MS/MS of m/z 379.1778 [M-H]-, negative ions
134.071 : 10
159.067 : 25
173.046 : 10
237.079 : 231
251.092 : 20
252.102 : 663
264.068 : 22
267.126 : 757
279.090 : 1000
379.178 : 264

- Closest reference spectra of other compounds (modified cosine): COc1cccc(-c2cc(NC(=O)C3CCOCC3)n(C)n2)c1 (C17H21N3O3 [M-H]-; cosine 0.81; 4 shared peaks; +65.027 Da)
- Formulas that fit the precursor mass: C14H29F4N2O3P (-0.3 ppm), C21H24N4O3 (+0.6 ppm), C13H28N6O5S (+2.3 ppm), C9H21F5N10O (+8.1 ppm); 68 CHNOPSFCl formulas within 10 ppm
- Neutral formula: C21H24N4O3
- Can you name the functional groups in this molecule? amide; methoxy; benzene ring; pyrimidine
- In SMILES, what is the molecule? COc1ccc(-n2c(C)c(C)c3c(NC(=O)C4CCOCC4)ncnc32)cc1
- Instrument: Bruker timsTOF Pro 2
- Collision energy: 40 eV
- CCS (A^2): 204.8
